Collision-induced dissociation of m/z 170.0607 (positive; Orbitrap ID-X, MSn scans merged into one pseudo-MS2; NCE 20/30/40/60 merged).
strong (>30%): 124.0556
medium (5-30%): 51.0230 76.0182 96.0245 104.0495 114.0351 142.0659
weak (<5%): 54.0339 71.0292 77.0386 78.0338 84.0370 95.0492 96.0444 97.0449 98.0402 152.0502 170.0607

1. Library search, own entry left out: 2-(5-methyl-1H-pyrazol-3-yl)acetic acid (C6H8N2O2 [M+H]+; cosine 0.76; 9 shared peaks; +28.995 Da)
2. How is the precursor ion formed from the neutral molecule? [M+H]+
3. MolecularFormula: C8H8FNO2
4. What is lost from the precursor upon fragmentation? CO (carbon monoxide) to 142.0659; CH2O2 (formic acid (or H2O + CO)) to 124.0556
5. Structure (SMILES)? CC(C(=O)O)c1ncccc1F
